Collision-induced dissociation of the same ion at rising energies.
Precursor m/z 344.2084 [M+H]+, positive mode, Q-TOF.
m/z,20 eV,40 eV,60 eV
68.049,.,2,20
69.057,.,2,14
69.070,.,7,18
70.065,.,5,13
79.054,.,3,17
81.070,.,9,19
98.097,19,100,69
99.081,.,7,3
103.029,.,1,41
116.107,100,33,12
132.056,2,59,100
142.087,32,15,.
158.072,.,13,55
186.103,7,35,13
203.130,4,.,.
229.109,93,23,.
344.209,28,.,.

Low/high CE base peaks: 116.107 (C6H14NO+) / 132.056 (C7H6N3+).
- Main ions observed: 229.109 C12H13N4O+; 186.103 C11H12N3+; 158.072 C9H8N3+; 142.087 C7H12NO2+; 132.056 C7H6N3+; 116.107 C6H14NO+; 103.029 C6H3N2+; 98.097 C6H12N+
- So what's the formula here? C18H25N5O2
- SMILES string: CC(O)C1CCN(C(=O)NC2CCN(c3ccc(C#N)cn3)CC2)C1
